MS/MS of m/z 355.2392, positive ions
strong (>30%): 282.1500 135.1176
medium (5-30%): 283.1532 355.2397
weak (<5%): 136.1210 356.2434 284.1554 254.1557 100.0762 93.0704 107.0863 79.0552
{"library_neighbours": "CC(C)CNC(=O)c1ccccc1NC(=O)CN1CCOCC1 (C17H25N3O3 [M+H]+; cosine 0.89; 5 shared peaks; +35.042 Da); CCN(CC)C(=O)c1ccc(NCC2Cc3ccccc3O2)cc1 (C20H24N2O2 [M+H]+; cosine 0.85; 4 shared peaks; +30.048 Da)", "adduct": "[M+H]+", "neutral_mass": "354.2307", "formula": "C22H30N2O2", "fragments": "282.1500 C18H20NO2+, 135.1176 C10H15+", "name": "N-[3-(diethylcarbamoyl)phenyl]adamantane-1-carboxamide", "smiles": "C1C2CC3CC1CC(C(=O)Nc1cccc(C(=O)N(CC)CC)c1)(C2)C3", "instrument": "Bruker timsTOF Pro 2", "collision_energy": "40 eV", "ccs": "197.2"}
